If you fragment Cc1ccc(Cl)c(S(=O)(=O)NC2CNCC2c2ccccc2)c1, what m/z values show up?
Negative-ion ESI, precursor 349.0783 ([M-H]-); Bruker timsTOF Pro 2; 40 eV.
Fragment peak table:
| m/z | rel. int. | ion |
|---|---|---|
| 203.9892 | 100 | C7H7ClNO2S- |
| 188.9787 | 76 | C7H6ClO2S- |
| 140.0271 | 36 |  |
| 349.0783 | 11 | C17H18ClN2O2S- |
| 125.0162 | 8 | C7H6Cl- |
| 98.9316 | 8 |  |
| 77.9652 | 8 | NO2S- |
| 104.0503 | 5 |  |
| 168.0115 | 3 | C7H6NO2S- |
| 215.0621 | 2 |  |
| 306.0358 | 2 | C15H13ClNO2S- |
Ion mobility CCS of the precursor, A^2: 177.4
